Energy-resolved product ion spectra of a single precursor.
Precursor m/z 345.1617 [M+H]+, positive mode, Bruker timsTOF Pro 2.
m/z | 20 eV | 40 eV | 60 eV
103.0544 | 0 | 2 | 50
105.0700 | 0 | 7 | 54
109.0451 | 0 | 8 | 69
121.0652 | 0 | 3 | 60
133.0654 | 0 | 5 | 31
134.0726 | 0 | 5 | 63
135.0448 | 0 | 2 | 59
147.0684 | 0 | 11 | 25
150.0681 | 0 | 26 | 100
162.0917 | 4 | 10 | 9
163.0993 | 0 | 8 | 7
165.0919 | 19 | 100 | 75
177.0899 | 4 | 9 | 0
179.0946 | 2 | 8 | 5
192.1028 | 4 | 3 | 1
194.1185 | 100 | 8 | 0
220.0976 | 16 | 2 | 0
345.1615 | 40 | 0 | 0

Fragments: 220.0976 C12H14NO3+, 162.0917 C10H12NO+, 147.0684 C9H9NO+, 134.0726 C9H10O+, 133.0654 C9H9O+, 121.0652 C8H9O+, 109.0451 C7H6F+, 105.0700 C8H9+
Formula: C19H21FN2O3
Smiles: COc1cc2c(cc1OC)CN(C(=O)NCc1cccc(F)c1)CC2
